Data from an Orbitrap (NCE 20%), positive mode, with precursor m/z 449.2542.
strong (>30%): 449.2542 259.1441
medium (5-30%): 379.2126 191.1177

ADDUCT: [M+H]+
CANDIDATE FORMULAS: C23H36ClF3N2O (+0.2 ppm), C16H30F2N10O3 (-0.3 ppm), C26H32N4O3 (-1.2 ppm), C21H41ClF3O2P (-3.5 ppm), C19H37N4O6P (+4.1 ppm); 56 CHNOPSFCl formulas within 5 ppm
FORMULA: C26H32N4O3
RDBE: 13
NAME: 2-METHYL-N-(3-{4-[4-(3-METHYLPHENYL)PIPERAZINE-1-CARBONYL]-2-OXOPYRROLIDIN-1-YL}PHENYL)PROPANAMIDE
SMILES: Cc1cccc(N2CCN(C(=O)C3CC(=O)N(c4cccc(NC(=O)C(C)C)c4)C3)CC2)c1
